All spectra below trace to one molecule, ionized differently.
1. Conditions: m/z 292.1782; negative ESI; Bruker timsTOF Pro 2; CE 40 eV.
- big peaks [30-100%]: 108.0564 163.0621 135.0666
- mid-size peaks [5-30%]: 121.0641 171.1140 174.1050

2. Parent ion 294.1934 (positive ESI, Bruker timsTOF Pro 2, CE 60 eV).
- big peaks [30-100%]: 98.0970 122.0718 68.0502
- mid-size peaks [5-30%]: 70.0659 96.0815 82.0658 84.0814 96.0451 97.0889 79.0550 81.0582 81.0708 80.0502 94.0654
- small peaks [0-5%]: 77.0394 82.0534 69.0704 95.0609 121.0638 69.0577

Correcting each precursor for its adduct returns 293.1855 from 292.1782 as [M-H]-, 293.1861 from 294.1934 as [M+H]+.
Q: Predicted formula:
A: C14H23N5O2
Q: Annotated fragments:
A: from the [M+H]+ precursor, 122.0718 C6H8N3+; 98.0970 C6H12N+; 96.0815 C6H10N+; 70.0659 C4H8N+; 68.0502 C4H6N+
Q: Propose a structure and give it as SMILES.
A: COC1(C)CCCN(C(=O)NCc2nc(C3CC3)n[nH]2)C1
